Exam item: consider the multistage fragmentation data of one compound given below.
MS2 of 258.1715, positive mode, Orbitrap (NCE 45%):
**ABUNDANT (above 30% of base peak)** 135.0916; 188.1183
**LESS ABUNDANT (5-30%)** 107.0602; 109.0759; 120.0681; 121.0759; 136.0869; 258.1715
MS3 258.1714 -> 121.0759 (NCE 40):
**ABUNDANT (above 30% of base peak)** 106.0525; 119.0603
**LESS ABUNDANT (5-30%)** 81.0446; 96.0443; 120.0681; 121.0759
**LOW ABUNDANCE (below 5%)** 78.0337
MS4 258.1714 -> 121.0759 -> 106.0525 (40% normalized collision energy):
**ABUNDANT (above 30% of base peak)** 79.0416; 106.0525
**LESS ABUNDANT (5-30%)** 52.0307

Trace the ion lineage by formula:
C14H20N5+ -(C7H11N3)-> C7H9N2+ -(CH3)-> C6H6N2+
1. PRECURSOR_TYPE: [M+H]+
2. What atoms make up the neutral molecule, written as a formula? C14H19N5
3. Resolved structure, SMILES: Cc1cnc(C)c(N2CCC(c3ncc[nH]3)CC2)n1
